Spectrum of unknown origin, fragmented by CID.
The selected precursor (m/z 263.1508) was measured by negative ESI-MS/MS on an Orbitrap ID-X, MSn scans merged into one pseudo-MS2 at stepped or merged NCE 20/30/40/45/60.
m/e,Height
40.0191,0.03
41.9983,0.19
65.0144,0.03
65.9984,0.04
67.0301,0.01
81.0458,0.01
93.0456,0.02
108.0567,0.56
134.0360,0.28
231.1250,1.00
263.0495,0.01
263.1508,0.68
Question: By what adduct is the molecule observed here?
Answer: [M-H]-
Question: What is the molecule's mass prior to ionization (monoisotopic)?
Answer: 264.1586
Question: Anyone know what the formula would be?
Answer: C13H20N4O2
Question: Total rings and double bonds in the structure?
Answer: 6
Question: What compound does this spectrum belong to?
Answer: 3-methoxy-3-methyl-N-(3-methylpyridazin-4-yl)piperidine-1-carboxamide
Question: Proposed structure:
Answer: COC1(C)CCCN(C(=O)Nc2ccnnc2C)C1
